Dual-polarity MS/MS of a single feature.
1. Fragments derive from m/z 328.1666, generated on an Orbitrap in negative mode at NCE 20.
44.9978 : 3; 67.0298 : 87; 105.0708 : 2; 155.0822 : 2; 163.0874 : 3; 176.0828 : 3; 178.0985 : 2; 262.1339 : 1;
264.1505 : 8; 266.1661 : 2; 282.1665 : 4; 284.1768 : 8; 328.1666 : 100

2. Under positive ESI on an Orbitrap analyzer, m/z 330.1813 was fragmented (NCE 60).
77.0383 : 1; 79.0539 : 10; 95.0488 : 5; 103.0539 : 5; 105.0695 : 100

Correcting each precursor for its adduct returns 329.1739 from 328.1666 as [M-H]-, 329.1740 from 330.1813 as [M+H]+.
1. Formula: C18H23N3O3
2. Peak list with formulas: from the [M-H]- precursor, 284.1768 C17H22N3O-; 264.1505 C17H18N3-; 176.0828 C9H10N3O-; 163.0874 C9H11N2O-; 67.0298 C3H3N2-
3. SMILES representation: C1C(Cn2cc(C(=O)O)cn2)CC(O)C1NCc1ccccc1C
